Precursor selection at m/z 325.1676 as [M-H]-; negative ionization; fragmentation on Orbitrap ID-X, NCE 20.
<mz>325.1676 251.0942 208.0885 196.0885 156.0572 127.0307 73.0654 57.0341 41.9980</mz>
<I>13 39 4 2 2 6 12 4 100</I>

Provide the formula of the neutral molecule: C15H23FN4O3. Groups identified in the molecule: aniline nitrogen; carbamate; pyrimidine; aryl fluoride. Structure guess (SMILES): Cc1nc(N(C)CC2CN(C(=O)OC(C)(C)C)C2)[nH]c(=O)c1F.
